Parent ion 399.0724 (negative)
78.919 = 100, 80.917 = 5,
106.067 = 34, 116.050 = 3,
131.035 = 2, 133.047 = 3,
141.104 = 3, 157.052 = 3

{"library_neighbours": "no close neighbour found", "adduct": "[M-H]-", "neutral_mass": "400.0786", "formula": "C20H21BrN2O2", "fragments": "116.050 C8H6N-, 106.067 C7H8N-, 78.919 Br-", "smiles": "CC(NC(=O)c1ccccc1N(C)C(=O)C1CC1)c1ccccc1Br", "name": "N-[1-(2-bromophenyl)ethyl]-2-(N-methylcyclopropaneamido)benzamide", "instrument": "Bruker timsTOF Pro 2", "collision_energy": "60 eV", "ccs": "186.6"}
